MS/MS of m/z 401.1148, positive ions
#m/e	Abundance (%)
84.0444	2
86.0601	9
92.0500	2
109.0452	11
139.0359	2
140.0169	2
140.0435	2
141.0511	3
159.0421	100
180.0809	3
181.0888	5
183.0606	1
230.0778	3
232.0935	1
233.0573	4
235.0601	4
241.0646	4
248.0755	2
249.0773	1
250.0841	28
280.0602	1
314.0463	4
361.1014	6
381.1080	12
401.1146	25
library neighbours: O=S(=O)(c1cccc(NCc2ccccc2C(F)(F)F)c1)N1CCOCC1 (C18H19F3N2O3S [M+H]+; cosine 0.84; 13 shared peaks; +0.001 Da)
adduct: [M+H]+
formula: C18H19F3N2O3S
groups: aniline nitrogen; sulfonamide; benzene ring; morpholine; trifluoromethyl
smiles: O=S(=O)(c1cccc(NCc2ccc(C(F)(F)F)cc2)c1)N1CCOCC1
instrument: Bruker timsTOF Pro 2
collision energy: 20/40/60 eV combined
ccs: 178.0
